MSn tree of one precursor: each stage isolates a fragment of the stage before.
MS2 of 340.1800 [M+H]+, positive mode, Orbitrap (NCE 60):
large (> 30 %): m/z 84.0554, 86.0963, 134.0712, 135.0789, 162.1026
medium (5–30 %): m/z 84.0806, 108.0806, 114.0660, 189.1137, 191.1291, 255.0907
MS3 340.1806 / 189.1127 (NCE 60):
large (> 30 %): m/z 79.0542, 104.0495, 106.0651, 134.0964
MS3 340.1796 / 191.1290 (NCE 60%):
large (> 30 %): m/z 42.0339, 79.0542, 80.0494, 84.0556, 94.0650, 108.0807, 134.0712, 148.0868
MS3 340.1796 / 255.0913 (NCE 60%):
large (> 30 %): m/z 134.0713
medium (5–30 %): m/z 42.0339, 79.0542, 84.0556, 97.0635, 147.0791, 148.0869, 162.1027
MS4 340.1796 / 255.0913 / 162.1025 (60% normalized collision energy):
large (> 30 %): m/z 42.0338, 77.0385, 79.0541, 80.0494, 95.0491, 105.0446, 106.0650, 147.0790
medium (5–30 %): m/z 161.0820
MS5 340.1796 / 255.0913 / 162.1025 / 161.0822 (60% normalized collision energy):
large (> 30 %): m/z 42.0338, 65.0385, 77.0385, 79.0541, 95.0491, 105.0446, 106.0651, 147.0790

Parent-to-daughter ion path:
C15H26N5O2S+, minus C5H13NO2S gives C10H13N4+
C15H26N5O2S+, minus C5H11NO2S gives C10H15N4+
C15H26N5O2S+, minus C5H11N gives C10H15N4O2S+, minus CH3NO2S gives C9H12N3+
{"formula": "C15H25N5O2S", "smiles": "Cc1nc(C2CN(S(=O)(=O)N3CCCCC3)CC2C2CC2)n[nH]1"}
